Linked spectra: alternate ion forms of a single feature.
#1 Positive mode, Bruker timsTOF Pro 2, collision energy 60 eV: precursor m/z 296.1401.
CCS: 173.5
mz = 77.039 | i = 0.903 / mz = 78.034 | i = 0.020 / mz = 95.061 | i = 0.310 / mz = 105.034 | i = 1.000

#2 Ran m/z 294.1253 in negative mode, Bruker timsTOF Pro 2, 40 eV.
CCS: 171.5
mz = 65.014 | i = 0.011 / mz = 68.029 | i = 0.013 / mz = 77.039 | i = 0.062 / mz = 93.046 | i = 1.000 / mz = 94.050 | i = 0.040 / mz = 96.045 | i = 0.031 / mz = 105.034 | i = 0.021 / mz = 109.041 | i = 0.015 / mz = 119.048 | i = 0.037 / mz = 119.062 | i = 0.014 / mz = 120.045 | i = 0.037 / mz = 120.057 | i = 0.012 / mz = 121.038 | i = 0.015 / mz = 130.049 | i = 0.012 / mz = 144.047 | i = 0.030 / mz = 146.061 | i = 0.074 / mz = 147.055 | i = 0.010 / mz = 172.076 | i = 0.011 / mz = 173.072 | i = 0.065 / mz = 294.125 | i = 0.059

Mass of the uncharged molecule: 295.1328 from 296.1401 as [M+H]+, 295.1326 from 294.1253 as [M-H]-.
FORMULA: C17H17N3O2
FRAGMENTS: from the [M+H]+ precursor, 105.034 C7H5O+; 95.061 C5H7N2+; 77.039 C6H5+
NAME: 1-benzoyl-N-(pyridin-4-yl)pyrrolidine-2-carboxamide
SMILES: O=C(Nc1ccncc1)C1CCCN1C(=O)c1ccccc1
